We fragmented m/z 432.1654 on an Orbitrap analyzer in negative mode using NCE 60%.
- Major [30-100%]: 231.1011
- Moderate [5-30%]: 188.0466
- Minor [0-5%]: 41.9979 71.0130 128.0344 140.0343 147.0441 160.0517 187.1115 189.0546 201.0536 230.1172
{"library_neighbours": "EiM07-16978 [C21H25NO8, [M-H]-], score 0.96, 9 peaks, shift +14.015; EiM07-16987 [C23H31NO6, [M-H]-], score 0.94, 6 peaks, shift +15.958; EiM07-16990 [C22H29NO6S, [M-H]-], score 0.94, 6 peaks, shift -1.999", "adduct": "[M-H]-", "candidate_formulas": "C23H26ClF2N3O (-1.3 ppm), C26H25ClFN3 (+1.3 ppm), C13H26F3N7O4S (+1.8 ppm), C24H24FN5S (-2.2 ppm), C22H27NO8 (-2.3 ppm); 77 CHNOPSFCl formulas within 5 ppm", "formula": "C22H27NO8", "smiles": "CCCCc1cc(=O)oc2c(C)c(OC(C)C(=O)NC(CCC(=O)O)C(=O)O)ccc12", "name": "EiM07-16994"}
